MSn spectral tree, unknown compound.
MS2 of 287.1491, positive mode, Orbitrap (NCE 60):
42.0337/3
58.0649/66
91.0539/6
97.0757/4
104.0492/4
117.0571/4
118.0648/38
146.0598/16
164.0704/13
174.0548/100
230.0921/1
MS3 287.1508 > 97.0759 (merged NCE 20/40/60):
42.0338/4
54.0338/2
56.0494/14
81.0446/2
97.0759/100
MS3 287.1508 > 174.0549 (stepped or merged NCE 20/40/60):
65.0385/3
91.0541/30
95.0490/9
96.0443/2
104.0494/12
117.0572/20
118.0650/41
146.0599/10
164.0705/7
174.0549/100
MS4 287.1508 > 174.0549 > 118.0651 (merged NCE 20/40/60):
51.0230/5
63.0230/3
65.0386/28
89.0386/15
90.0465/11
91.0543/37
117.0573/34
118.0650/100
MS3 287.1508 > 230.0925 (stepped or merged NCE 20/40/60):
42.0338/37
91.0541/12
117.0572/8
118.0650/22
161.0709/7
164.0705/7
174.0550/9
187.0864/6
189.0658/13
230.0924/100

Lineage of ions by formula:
C15H19N4O2+ -(C3H7N)-> C12H12N3O2+
PRECURSOR_TYPE: [M+H]+
Proposed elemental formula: C15H18N4O2
Propose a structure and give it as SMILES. CNC(C)Cc1noc(-c2ccc3c(c2)CCC(=O)N3)n1
